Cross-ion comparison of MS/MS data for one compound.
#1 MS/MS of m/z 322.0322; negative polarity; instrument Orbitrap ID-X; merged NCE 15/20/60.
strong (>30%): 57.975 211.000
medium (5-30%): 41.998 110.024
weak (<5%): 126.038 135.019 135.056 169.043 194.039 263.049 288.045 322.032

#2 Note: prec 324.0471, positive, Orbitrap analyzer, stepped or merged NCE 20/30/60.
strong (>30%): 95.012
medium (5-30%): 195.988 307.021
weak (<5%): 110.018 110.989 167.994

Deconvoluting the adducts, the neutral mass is 323.0395 from 322.0322 as [M-H]-; 323.0398 from 324.0471 as [M+H]+.
Composition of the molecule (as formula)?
C13H13N3O3S2
Q: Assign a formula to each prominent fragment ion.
from the [M+H]+ precursor, 307.021 C13H11N2O3S2+; 195.988 C8H6NOS2+; 95.012 C5H3O2+
Resolved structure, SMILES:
Cc1sc(NC(=S)NC(=O)c2ccco2)c(C(N)=O)c1C
